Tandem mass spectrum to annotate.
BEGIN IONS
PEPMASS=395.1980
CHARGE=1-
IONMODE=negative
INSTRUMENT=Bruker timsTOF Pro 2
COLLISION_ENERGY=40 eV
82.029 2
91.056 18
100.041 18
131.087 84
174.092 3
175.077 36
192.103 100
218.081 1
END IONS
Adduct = [M-H]-
Neutral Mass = 396.2049
Formula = C23H28N2O4
Rdbe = 11
Groups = carboxylic acid, alcohol, urea, benzene ring, pyrrolidine
Name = 4-{[3-(hydroxymethyl)-3-phenylpyrrolidine-1-carbonyl]amino}-5-phenylpentanoic acid
Smiles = C(=O)(O)CCC(Cc1ccccc1)NC(=O)N1CCC(CO)(c2ccccc2)C1
